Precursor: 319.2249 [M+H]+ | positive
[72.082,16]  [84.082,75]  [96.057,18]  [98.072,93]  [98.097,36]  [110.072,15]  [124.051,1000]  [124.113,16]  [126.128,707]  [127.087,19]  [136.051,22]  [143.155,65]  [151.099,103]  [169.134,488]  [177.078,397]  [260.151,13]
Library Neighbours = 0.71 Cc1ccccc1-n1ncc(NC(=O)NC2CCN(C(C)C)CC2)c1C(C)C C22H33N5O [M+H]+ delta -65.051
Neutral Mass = 318.2168
Formula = C16H26N6O
Precursor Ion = C16H27N6O+
Diagnostic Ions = 84.082 = tetrahydropyridinium (piperidine type)
Smiles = CCCN1CCC(NC(=O)Nc2cc(C)n(CCC#N)n2)CC1
Instrument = Bruker timsTOF Pro 2
Collision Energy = 40 eV
Ccs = 177.1
